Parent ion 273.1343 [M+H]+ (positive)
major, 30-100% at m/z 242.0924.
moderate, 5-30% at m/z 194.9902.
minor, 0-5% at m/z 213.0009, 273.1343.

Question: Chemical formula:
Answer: C14H16N4O2
Question: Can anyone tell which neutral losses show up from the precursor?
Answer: CH5N (methylamine) to 242.0924
Question: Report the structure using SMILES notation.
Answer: CNC(=O)c1ccc(C)c(NC(=O)c2ccnn2C)c1
Question: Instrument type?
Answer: Orbitrap ID-X
Question: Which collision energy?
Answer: 20% (normalized)
